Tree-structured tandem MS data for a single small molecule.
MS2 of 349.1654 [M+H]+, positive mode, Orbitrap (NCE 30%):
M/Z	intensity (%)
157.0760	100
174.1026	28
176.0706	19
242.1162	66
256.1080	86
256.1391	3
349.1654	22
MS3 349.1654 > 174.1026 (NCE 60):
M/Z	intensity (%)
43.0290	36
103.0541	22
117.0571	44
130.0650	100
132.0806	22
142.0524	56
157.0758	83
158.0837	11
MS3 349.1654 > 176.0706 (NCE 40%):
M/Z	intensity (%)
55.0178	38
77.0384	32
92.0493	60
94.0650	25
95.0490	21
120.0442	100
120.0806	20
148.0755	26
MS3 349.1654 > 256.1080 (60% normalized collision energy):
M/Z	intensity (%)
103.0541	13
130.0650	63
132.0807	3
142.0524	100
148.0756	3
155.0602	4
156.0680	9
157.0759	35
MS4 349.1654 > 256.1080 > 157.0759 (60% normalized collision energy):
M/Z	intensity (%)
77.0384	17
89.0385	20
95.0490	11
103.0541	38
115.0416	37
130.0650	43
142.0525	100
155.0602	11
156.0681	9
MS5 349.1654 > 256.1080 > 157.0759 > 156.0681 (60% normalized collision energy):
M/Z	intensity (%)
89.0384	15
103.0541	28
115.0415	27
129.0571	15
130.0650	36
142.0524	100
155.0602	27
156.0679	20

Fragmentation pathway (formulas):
C20H21N4O2+ -(C10H9NO2)-> C10H12N3+
C20H21N4O2+ -(C10H11N3)-> C10H10NO2+
C20H21N4O2+ -(C6H7N)-> C14H14N3O2+ -(C4H5NO2)-> C10H9N2+ -(H)-> C10H8N2+
1. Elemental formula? C20H20N4O2
2. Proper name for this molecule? 4-{2-[(2-methyl-1H-indol-3-yl)methylene]hydrazino}-4-oxo-N-phenylbutanamide
3. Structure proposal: O=C(CCC(=O)NN=Cc1c(C)[nH]c2ccccc12)Nc1ccccc1
